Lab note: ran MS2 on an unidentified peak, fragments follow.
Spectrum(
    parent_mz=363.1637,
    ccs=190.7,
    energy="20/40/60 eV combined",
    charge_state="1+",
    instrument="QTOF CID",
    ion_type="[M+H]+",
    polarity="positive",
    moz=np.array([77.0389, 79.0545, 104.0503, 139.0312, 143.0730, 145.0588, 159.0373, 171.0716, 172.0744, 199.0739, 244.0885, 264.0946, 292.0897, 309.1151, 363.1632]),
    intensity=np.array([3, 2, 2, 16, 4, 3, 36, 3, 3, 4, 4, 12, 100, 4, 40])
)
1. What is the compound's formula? C18H20F2N4O2
2. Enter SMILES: Cc1ccc(C(=O)NCC2CC2)cc1NC(=O)c1ccnn1CC(F)F
